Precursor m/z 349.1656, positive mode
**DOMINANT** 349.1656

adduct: [M+H]+
candidate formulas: C20H20N4O2 (-0.9 ppm), C10H26F2N6OS2 (+1.6 ppm), C10H26FN4O6P (+2.7 ppm), C13H17FN10O (+3.6 ppm), C17H26F2O3S (+3.6 ppm); 32 CHNOPSFCl formulas within 5 ppm
formula: C20H20N4O2
instrument: Orbitrap ID-X
collision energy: 20% (normalized)
